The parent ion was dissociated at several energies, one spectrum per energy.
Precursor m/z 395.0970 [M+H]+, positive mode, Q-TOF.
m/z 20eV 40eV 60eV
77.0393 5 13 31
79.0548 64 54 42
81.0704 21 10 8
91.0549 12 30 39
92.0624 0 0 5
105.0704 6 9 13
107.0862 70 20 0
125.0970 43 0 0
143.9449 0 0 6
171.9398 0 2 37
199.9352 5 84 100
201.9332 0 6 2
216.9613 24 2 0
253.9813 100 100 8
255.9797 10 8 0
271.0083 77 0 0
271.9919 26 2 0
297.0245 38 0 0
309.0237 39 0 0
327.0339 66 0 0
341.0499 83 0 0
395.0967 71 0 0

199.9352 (C6H3BrNO2+) becomes the base peak at high energy, while 253.9813 (C10H9BrNO2+) holds that role at low energy.
Chemical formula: C18H23BrN2O3. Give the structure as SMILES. O=C(NC1CCOC(C2CC2)C1)c1cc(Br)cnc1OCC1CC1. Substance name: 5-bromo-2-(cyclopropylmethoxy)-N-(2-cyclopropyloxan-4-yl)pyridine-3-carboxamide.
